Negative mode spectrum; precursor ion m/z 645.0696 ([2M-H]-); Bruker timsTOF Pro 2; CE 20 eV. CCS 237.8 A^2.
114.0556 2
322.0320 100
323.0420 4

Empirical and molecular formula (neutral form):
C15H14ClNO3S
Best-matching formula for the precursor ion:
C30H27Cl2N2O6S2-
Fragment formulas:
322.0320 C15H13ClNO3S-
Which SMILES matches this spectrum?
O=C(O)C1CCCN1C(=O)Cc1csc2ccc(Cl)cc12
